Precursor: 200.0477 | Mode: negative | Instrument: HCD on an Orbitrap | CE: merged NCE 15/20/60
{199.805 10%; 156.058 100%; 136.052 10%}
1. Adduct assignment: [M-H]-
2. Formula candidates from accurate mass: C7H8FN3O3 (0.0 ppm), C4H13Cl2N5 (+0.9 ppm), C5H10F3N3S (+1.1 ppm), C8H12NO3P (-2.5 ppm); 5 CHNOPSFCl formulas within 5 ppm
3. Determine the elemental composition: C7H8FN3O3
4. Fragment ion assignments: 156.058 C6H7FN3O-; 136.052 C6H6N3O-
5. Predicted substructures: carboxylic acid
6. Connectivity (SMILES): O=C(O)c1cn(C2COCC2F)nn1
